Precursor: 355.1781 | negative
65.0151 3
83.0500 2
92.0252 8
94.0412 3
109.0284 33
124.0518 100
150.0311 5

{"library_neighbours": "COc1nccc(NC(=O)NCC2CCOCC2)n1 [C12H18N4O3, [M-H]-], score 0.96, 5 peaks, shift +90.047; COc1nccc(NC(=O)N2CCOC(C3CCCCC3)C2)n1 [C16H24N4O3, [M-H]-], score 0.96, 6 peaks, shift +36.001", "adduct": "[M-H]-", "formula": "C19H24N4O3", "fragments": "150.0311 C6H4N3O2-; 124.0518 C5H6N3O-; 94.0412 C4H4N3-; 92.0252 C4H2N3-", "smiles": "C1N(C(=O)Nc2ccnc(OC)n2)CCCC1(CO)Cc1ccccc1", "instrument": "Bruker timsTOF Pro 2", "collision_energy": "60 eV", "ccs": "188.7"}
